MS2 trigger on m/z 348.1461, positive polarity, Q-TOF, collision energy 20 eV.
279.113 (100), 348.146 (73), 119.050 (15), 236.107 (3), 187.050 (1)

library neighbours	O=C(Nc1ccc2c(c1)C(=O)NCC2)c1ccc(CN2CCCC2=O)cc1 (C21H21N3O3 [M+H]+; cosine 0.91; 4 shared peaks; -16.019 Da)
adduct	[M+H]+
candidate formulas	C12H22F4N3O2P (+0.7 ppm), C9H26N5O5PS (-1.2 ppm), C19H17N5O2 (+1.7 ppm), C9H23F2N7OS2 (+4.2 ppm), C11H22ClN9S (-5.5 ppm); 63 CHNOPSFCl formulas within 10 ppm
formula	C19H17N5O2
fragments	279.113 C17H15N2O2+; 119.050 C8H7O+
smiles	C1(=O)NCCc2ccc(NC(=O)c3ccc(Cn4cncn4)cc3)cc21
